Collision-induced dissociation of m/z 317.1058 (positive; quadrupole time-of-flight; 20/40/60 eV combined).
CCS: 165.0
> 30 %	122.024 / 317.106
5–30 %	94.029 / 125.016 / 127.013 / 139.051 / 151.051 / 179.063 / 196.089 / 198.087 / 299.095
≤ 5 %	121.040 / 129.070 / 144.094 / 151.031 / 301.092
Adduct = [M+H]+
Formula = C17H17ClN2O2
Smiles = c1ccc(CC2CCCN2C(=O)c2cccnc2O)c(Cl)c1
Name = 3-{2-[(2-chlorophenyl)methyl]pyrrolidine-1-carbonyl}pyridin-2-ol
